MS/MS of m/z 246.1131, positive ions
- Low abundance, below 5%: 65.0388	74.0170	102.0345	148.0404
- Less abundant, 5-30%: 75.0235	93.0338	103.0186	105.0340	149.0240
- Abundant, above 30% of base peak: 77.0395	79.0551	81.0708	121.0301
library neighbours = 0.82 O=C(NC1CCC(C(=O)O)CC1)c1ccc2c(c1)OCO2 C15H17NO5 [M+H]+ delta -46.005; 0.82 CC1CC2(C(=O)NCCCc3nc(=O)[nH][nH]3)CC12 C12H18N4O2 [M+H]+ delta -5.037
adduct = [M+H]+
formula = C14H15NO3
precursor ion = C14H16NO3+
fragments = 121.0301 C7H5O2+, 93.0338 C6H5O+, 81.0708 C6H9+, 79.0551 C6H7+, 77.0395 C6H5+
smiles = O=C(O)c1cccc(C(=O)NC2CC=CCC2)c1
name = 3-[(cyclohex-3-en-1-yl)carbamoyl]benzoic acid
instrument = Bruker timsTOF Pro 2
collision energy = 60 eV
ccs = 159.4
